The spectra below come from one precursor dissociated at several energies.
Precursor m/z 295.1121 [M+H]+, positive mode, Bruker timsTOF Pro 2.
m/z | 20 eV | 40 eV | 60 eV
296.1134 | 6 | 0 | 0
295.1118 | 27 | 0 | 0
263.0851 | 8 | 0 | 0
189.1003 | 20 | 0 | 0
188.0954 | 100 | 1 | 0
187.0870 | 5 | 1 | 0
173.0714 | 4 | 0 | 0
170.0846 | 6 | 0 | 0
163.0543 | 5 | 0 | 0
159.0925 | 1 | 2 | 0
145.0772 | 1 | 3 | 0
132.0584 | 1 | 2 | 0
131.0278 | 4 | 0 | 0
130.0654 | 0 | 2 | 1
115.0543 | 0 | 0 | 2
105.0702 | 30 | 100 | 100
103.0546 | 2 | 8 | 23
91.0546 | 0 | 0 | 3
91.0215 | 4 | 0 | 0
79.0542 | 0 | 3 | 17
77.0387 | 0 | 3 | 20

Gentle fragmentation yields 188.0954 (C11H12N2O+) as the main ion, while stronger fragmentation makes 105.0702 (C8H9+) the main ion.
1. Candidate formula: C14H18N2O3S
2. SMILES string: COCCS(=O)Cc1noc(Cc2ccccc2C)n1
